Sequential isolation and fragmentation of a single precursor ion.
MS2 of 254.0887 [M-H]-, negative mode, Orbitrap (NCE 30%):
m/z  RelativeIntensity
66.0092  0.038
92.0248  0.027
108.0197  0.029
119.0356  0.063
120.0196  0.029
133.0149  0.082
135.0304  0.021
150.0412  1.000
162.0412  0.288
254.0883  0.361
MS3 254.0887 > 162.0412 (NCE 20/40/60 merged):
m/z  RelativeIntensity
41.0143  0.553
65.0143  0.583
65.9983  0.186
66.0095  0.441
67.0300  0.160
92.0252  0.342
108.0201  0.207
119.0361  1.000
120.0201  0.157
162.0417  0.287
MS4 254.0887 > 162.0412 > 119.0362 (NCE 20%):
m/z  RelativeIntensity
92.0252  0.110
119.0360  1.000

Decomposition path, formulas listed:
C9H12N5O4- -(C3H8O3)-> C6H4N5O- -(CHNO)-> C5H3N4-
Q: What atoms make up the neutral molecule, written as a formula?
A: C9H13N5O4
Q: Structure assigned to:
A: Ganciclovir
Q: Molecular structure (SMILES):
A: Nc1nc(=O)c2ncn(COC(CO)CO)c2[nH]1
Q: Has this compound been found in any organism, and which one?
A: Homo sapiens, Acremonium persicinum
